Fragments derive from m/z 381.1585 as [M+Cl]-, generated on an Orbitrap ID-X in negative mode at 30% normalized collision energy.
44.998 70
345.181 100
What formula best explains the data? C19H26N2O4
Major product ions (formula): 345.181 C19H25N2O4-, 44.998 CHO2-
Groups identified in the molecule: carboxylic acid, amide, benzene ring, piperidine
Annotation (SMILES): CC(C)C(=O)NC1CCCN(C(=O)CCc2ccccc2C(=O)O)C1
